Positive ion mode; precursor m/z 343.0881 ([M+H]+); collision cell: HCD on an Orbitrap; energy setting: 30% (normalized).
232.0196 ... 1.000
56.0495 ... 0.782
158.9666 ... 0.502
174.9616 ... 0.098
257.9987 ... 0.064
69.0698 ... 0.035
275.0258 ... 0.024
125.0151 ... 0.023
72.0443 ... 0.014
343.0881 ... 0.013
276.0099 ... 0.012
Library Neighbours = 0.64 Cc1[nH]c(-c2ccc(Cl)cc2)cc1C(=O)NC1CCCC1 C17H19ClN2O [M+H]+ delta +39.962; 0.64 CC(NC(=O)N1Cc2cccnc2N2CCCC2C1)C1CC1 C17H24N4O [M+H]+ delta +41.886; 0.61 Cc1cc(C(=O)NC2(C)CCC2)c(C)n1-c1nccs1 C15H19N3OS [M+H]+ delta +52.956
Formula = C15H19ClN2O3S
Fragments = 257.9987 C10H9ClNO3S+, 232.0196 C9H11ClNO2S+, 174.9616 C6H4ClO2S+, 158.9666 C6H4ClOS+, 69.0698 C5H9+, 56.0495 C3H6N+
Smiles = O=C(NC1CCCC1)N1CC(S(=O)(=O)c2ccc(Cl)cc2)C1
